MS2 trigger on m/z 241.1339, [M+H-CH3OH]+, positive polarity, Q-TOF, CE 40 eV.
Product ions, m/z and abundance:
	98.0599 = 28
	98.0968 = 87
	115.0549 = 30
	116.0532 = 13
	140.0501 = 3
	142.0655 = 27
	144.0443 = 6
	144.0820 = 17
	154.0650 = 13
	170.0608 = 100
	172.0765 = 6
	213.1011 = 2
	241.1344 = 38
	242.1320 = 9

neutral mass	272.1525
precursor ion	C15H17N2O+
fragments	170.0608 C11H8NO+, 144.0820 C10H10N+, 142.0655 C10H8N+, 115.0549 C9H7+, 98.0599 C5H8NO+
formula	C16H20N2O2
groups	amide; methoxy; benzene ring; indole; pyrrolidine
name	1-(2-methoxyethyl)-2-(pyrrolidine-1-carbonyl)-1H-indole
smiles	c1ccc2c(c1)cc(C(=O)N1CCCC1)n2CCOC
